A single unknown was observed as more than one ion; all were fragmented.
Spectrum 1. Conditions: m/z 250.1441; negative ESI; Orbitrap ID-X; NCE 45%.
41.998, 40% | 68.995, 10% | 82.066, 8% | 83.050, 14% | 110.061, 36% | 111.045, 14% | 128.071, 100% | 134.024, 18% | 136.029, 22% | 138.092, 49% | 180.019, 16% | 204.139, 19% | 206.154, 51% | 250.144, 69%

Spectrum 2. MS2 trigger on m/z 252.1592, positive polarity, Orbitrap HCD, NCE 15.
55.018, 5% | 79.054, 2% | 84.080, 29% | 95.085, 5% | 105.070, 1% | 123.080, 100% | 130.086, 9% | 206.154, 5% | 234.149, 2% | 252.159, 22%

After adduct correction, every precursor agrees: 251.1514 from 250.1441 as [M-H]-; 251.1519 from 252.1592 as [M+H]+.
FORMULA	C14H21NO3
FRAGMENTS	from the [M-H]- precursor, 206.154 C13H20NO-, 138.092 C8H12NO-, 128.071 C6H10NO2-, 110.061 C6H8NO-, 41.998 CNO-
SMILES	C1(NC(=O)C2CC23CCCC3)(C(=O)O)CCCC1
